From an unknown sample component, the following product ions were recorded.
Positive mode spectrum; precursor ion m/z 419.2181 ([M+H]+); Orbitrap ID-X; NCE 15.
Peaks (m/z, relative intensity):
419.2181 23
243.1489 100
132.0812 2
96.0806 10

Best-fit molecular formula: C23H26N6O2
Report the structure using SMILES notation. Cn1cc(-c2cnc(OC3CCN(CC(=O)N4CCc5ccccc54)CC3)nc2)cn1
